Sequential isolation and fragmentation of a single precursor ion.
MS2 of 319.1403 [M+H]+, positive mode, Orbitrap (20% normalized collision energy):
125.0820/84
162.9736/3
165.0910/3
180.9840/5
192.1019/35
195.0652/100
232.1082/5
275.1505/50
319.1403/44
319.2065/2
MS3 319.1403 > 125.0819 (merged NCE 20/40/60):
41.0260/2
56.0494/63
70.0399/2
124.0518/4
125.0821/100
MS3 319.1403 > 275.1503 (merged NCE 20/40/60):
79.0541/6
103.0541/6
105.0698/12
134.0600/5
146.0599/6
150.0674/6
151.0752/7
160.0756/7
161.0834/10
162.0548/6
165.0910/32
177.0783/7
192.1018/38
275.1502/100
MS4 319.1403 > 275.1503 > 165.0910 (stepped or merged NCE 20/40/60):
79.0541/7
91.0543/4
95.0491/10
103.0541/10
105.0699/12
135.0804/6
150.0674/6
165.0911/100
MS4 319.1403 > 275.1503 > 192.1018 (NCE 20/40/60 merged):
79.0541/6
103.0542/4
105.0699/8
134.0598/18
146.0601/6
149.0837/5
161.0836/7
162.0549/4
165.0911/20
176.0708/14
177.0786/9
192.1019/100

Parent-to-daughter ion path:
C15H19N4O4+ -(C10H10O4)-> C5H9N4+
C15H19N4O4+ -(CO2)-> C14H19N4O2+ -(C3H5N3)-> C11H14NO2+
FORMULA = C15H18N4O4
SMILES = COc1cc(OC)cc(C(C(=O)O)N2CCn3ncnc3C2)c1
NAME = 2-(3,5-dimethoxyphenyl)-2-{5H,6H,7H,8H-[1,2,4]triazolo[1,5-a]pyrazin-7-yl}acetic acid
